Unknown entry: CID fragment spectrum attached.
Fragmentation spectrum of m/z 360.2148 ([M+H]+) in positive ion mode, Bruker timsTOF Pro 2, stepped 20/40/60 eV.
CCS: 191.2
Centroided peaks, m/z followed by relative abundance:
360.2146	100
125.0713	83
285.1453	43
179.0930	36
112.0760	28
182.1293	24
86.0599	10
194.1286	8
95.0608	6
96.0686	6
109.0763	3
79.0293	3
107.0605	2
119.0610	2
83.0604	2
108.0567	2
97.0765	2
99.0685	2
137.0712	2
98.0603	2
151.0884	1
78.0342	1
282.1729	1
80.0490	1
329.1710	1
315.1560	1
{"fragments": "285.1453 C14H17N6O+; 194.1286 C10H16N3O+; 182.1293 C9H16N3O+; 179.0930 C8H11N4O+; 125.0713 C6H9N2O+; 112.0760 C6H10NO+; 95.0608 C5H7N2+; 86.0599 C4H8NO+", "formula": "C17H25N7O2", "groups": "amide, tertiary amine, aniline nitrogen, morpholine, pyrazole", "smiles": "c1cc(NCC2OCCN(C)C2c2ccnn2C)nnc1C(=O)NCC"}
